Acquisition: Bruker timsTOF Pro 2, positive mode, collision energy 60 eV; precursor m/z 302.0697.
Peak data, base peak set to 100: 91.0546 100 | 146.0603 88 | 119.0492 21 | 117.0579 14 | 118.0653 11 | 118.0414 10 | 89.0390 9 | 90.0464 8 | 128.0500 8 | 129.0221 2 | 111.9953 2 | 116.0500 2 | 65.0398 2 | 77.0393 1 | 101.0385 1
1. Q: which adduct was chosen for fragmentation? [M+H]+
2. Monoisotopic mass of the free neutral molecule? 301.0618
3. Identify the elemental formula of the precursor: C15H13ClN3O2+
4. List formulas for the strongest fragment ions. 146.0603 C9H8NO+, 119.0492 C8H7O+, 118.0653 C8H8N+, 117.0579 C8H7N+, 91.0546 C7H7+
5. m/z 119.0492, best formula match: C8H7O+
6. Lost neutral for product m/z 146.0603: C6H5ClN2O
7. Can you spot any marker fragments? 91.0546 = benzyl/tropylium
8. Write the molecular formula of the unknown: C15H12ClN3O2
9. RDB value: 11
10. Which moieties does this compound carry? amide; lactam; benzene ring; pyridine; aryl chloride
11. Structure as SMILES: O=C(CN1Cc2ccccc2C1=O)Nc1ccc(Cl)cn1
